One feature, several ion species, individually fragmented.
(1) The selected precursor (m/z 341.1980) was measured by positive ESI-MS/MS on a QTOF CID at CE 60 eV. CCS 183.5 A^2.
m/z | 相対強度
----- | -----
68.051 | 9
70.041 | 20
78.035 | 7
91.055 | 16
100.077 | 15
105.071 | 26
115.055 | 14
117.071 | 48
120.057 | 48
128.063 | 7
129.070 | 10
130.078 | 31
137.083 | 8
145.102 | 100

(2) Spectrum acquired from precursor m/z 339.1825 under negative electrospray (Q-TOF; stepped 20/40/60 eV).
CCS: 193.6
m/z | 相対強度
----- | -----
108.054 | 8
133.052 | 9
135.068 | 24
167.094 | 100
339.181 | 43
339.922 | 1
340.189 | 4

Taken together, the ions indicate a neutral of 340.1907 from 341.1980 as [M+H]+; 340.1898 from 339.1825 as [M-H]-.
Give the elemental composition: C19H24N4O2. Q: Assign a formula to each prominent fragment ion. from the [M+H]+ precursor, 145.102 C11H13+, 130.078 C10H10+, 120.057 C6H6N3+, 117.071 C9H9+, 105.071 C8H9+. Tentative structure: COC1CC(c2ncn[nH]2)N(C(=O)Cc2ccc3c(c2)CCCC3)C1.
